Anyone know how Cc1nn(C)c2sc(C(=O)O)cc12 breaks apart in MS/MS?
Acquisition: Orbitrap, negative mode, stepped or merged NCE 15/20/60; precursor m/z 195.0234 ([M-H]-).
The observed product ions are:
151.033:1.00 94.983:0.28 136.009:0.17 135.002:0.04 57.975:0.02
